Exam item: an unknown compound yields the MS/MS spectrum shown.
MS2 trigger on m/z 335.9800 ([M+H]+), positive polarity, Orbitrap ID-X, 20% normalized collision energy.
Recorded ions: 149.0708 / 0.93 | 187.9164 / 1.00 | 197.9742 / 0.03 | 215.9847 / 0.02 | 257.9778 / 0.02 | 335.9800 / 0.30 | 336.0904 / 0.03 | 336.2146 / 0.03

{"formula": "C13H10BrN3OS", "smiles": "Cc1cc(C)n(N=Cc2ccc(Br)s2)c(=O)c1C#N"}
